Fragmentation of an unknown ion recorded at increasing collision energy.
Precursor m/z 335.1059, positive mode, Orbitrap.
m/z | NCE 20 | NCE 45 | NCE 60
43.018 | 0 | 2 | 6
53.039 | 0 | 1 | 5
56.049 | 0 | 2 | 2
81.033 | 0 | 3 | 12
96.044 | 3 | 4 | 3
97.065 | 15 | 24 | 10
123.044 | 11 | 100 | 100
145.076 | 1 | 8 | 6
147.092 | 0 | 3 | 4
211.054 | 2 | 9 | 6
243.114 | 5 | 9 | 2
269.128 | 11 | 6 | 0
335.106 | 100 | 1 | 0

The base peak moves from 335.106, C16H19N2O4S+, at the lowest energy to 123.044, C7H7O2+, at the highest.
Which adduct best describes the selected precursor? [M+H]+. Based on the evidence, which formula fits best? C16H18N2O4S. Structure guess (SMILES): Cc1cc(C(=O)Nc2ccc(N3CCCS3(=O)=O)cc2)c(C)o1.
